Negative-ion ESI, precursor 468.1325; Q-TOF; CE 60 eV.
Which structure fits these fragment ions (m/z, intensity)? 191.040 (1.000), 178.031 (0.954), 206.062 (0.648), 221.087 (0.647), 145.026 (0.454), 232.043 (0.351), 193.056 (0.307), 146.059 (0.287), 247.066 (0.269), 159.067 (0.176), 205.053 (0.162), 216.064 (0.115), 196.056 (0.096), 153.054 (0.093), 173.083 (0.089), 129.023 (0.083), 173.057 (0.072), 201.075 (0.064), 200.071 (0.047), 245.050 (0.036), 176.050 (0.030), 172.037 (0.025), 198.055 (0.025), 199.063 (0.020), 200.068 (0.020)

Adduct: [M+HCOO]-
Neutral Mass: 423.1341
Candidate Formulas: C21H18FN5O4 (0.0 ppm), C19H20F3N5OS (+0.5 ppm), C23H25Cl2F2N (+2.6 ppm), C22H16F3N5O (+8.5 ppm); 182 CHNOPSFCl formulas within 10 ppm
Formula: C19H20F3N5OS
Fragments: 221.087 C10H13N4S-, 191.040 C8H7N4S-, 145.026 C7H4F3-
Groups: amide, thioether, benzene ring, pyrimidine, trifluoromethyl
Smiles: CSc1nc2nc(C)c(CCC(=O)NCc3cccc(C(F)(F)F)c3)c(C)n2n1
